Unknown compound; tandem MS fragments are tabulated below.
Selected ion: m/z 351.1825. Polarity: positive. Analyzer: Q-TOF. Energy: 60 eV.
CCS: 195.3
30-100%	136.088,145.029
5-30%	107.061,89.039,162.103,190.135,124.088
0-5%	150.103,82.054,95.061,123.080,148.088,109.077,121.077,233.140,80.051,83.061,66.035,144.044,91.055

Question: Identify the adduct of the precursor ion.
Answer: [M+H]+
Question: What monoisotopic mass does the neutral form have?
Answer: 350.1743
Question: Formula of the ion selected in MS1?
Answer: C20H23N4O2+
Question: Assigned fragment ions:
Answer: 162.103 C9H12N3+; 145.029 C9H5O2+; 136.088 C7H10N3+; 107.061 C6H7N2+; 89.039 C7H5+
Question: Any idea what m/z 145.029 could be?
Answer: C9H5O2+
Question: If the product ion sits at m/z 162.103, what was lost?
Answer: C11H11NO2
Question: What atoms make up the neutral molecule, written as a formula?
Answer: C20H22N4O2
Question: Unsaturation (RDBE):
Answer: 12
Question: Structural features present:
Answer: amide; aniline nitrogen; benzene ring; piperidine; furan; pyrimidine
Question: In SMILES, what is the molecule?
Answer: Cc1cc(N2CCC(NC(=O)c3cc4ccccc4o3)CC2)nc(C)n1
Question: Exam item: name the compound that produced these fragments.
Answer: N-[1-(2,6-dimethylpyrimidin-4-yl)piperidin-4-yl]-1-benzofuran-2-carboxamide
